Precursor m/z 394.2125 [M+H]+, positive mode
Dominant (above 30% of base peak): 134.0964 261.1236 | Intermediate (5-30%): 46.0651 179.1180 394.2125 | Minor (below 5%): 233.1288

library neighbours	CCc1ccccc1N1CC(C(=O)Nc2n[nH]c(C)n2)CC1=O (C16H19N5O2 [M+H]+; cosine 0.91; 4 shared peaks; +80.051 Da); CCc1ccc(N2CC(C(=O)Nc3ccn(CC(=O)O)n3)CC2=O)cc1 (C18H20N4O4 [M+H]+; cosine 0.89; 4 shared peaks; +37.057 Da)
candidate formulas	C23H27N3O3 (0.0 ppm), C17H32ClF4NO2 (-1.4 ppm), C20H31ClF3NO (+1.5 ppm), C17H33Cl2N5O (-2.5 ppm), C20H28FN3O4 (-3.0 ppm); 31 CHNOPSFCl formulas within 5 ppm
formula	C23H27N3O3
fragments	261.1236 C14H17N2O3+; 179.1180 C10H15N2O+; 134.0964 C9H12N+; 46.0651 C2H8N+
name	N-{4-[(dimethylcarbamoyl)methyl]phenyl}-1-(2-ethylphenyl)-5-oxopyrrolidine-3-carboxamide
smiles	CCc1ccccc1N1CC(C(=O)Nc2ccc(CC(=O)N(C)C)cc2)CC1=O
instrument	Orbitrap ID-X
collision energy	NCE 20
